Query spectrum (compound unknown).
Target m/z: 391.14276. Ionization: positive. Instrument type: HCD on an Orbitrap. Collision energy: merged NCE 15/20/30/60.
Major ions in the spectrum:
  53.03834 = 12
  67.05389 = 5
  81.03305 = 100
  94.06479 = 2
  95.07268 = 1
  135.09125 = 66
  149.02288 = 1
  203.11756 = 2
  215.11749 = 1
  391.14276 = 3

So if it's [M+H]+, the molecule itself is 391.14276 - 1.0073 = 390.1355 Da.
Q: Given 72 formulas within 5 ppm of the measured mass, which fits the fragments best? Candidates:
C16H24FN2O6P -0.3 ppm, 100%
C15H20F2N4O6 +1.0 ppm, 100%
C18H22N4O4S -1.8 ppm, 100%
C20H23ClN2O4 +2.2 ppm, 100%
C19H23N2O5P +2.6 ppm, 100%
Explained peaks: C18H22N4O4S ties C15H20F2N4O6. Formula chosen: C18H22N4O4S (-1.8 ppm, RDBE 10).
Interpretation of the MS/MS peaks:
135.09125 C8H11N2+, loss of C10H12N2O4S
81.03305 C5H5O+, loss of C13H18N4O3S
53.03834 C4H5+, loss of C14H18N4O4S
Annotated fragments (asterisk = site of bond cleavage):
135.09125 *Cc1nn(C)c2c1CCC2
81.03305 *Cc1ccco1
With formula C18H22N4O4S, the structure that explains the spectrum is Cc1noc(C)c1S(=O)(=O)N(Cc1ccco1)Cc1nn(C)c2c1CCC2.
